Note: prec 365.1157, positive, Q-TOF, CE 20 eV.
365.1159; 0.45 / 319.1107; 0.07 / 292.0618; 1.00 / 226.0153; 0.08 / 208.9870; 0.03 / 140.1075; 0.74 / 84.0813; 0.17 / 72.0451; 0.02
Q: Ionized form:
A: [M+H]+
Q: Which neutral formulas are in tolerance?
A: C12H23F2O8P (-3.9 ppm), C15H19F3N2O3S (+4.3 ppm), C19H22FO2PS (+6.1 ppm), C13H20N2O10 (-9.3 ppm), C15H23ClFN2O3P (-9.5 ppm); 124 CHNOPSFCl formulas within 10 ppm
Q: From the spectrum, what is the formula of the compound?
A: C15H19F3N2O3S
Q: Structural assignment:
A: CCNC(=O)C1(NS(=O)(=O)c2ccc(C(F)(F)F)cc2)CCCC1
